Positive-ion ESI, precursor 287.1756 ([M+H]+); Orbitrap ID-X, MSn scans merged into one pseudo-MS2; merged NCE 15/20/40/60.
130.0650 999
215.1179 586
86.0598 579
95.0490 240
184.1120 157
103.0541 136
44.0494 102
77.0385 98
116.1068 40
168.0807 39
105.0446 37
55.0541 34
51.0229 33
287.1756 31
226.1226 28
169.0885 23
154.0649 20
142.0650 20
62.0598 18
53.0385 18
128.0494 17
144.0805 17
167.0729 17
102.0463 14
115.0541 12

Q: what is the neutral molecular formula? C17H22N2O2. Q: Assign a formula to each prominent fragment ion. 215.1179 C13H15N2O+; 130.0650 C9H8N+; 116.1068 C6H14NO+; 95.0490 C6H7O+; 86.0598 C4H8NO+; 77.0385 C6H5+; 55.0541 C4H7+; 44.0494 C2H6N+. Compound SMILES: C=C(C)COCCNC(=O)CCc1c[nH]c2ccccc12.
